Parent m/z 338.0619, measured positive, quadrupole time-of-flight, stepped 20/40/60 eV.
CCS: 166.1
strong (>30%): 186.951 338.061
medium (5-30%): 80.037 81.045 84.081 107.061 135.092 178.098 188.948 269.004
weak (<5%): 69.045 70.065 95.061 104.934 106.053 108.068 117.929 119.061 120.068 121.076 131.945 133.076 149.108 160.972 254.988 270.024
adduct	[M+H]+
formula	C13H16BrN5O
smiles	Cn1ncc(Br)c1C(=O)N1CCCCC1c1ncc[nH]1
